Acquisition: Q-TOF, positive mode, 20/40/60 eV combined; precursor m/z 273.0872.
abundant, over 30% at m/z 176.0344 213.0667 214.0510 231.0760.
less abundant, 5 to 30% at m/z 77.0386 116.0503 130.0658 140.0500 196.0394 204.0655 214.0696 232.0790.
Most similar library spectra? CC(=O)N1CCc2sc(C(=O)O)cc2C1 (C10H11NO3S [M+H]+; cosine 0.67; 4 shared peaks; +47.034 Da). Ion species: [M+H-CH3OH]+. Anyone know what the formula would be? C15H16N2O5. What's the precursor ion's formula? C14H13N2O4+. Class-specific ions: 77.0386 = phenyl. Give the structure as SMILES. COCc1cc(NC(=O)c2oc(C)nc2C)cc(C(=O)O)c1.
